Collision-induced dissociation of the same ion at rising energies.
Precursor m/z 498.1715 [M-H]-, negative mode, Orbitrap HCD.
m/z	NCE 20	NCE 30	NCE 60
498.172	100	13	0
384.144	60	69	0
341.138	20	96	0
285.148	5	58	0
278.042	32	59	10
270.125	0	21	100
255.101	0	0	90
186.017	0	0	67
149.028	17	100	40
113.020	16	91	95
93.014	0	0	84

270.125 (C17H18O3-) becomes the base peak at high energy, while 498.172 (C27H26F2NO6-) holds that role at low energy.
Fragments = 384.144 C21H22NO6-; 341.138 C20H21O5-; 285.148 C18H21O3-; 270.125 C17H18O3-; 255.101 C16H15O3-; 149.028 C8H4FNO-; 113.020 C6H3F2-; 93.014 C6H2F-
Formula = C27H27F2NO6
Class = Amino acids, peptides, and analogues
Smiles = c1cc(CC(NC(=O)c2c(F)cccc2F)C(=O)O)ccc1-c1c(OC)cc(COCC)cc1OC
Name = Firategrast
